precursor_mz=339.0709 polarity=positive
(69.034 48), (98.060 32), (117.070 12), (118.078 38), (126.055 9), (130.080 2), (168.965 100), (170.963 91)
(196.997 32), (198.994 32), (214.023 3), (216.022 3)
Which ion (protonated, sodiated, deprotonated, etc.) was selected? [M+H]+
How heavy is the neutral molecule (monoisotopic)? 338.0630
Formula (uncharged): C15H19BrN2O2
For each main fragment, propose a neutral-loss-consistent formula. 214.023 C9H13BrN+, 196.997 C9H10Br+, 168.965 C7H6Br+, 126.055 C6H8NO2+, 118.078 C9H10+, 117.070 C9H9+, 98.060 C5H8NO+, 69.034 C4H5O+
Any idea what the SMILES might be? CC(Cc1ccc(Br)cc1)NC(=O)CNC(=O)C1CC1
Instrument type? Bruker timsTOF Pro 2
Which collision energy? 40 eV
Collision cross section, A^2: 166.9
